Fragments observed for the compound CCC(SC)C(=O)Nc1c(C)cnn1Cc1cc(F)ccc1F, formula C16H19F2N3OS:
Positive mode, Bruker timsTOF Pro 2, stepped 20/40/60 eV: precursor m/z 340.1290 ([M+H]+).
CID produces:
strong (>30%): 127.036 [C7H5F2+] 340.130 [C16H20F2N3OS+]
medium (5-30%): 98.072 [C4H8N3+] 101.020 124.051 [C5H6N3O+] 148.087 [C8H10N3+] 166.098 [C8H12N3O+] 224.100 [C11H12F2N3+]
